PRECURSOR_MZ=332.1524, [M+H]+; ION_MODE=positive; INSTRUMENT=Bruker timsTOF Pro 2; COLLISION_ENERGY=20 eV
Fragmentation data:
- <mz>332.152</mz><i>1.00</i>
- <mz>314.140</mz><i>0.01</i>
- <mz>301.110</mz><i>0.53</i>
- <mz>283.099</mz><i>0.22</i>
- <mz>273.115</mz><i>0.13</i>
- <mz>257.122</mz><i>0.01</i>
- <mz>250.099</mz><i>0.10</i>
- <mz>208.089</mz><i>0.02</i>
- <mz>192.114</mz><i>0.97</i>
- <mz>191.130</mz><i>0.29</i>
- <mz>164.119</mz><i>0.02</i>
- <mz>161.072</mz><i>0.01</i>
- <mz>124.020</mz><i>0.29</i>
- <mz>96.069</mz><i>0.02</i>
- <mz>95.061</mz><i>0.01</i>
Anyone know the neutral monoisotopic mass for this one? 331.1445
Which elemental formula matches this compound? C16H18FN5O2
Formula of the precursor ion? C16H19FN5O2+
Top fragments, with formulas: 301.110 C15H14FN4O2+, 283.099 C15H12FN4O+, 273.115 C14H14FN4O+, 191.130 C10H15N4+, 124.020 C6H3FNO+
Substructures: amide, lactam, pyridine, pyrazole, aryl fluoride
Inferred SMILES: c1cncc(F)c1C(=O)NC1CCC(=O)N(C)C1c1ccnn1C
